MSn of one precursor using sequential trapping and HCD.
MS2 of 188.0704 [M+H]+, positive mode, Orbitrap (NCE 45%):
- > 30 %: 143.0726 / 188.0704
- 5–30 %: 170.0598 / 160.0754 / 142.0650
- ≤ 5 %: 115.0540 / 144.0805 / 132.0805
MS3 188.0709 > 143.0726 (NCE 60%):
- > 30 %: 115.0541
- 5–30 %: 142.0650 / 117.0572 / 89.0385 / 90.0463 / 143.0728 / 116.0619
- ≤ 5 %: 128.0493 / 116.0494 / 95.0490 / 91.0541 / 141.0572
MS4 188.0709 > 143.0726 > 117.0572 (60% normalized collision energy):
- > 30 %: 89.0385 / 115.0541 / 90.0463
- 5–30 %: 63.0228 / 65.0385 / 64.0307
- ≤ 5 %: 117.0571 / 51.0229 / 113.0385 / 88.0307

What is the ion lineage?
C11H10NO2+ -(CHO2)-> C10H9N+ -(C2H2)-> C8H7N+
formula	C11H9NO2
smiles	O=C(O)Cc1cnc2ccccc2c1
name	2-(QUINOLIN-3-YL)ACETIC ACID
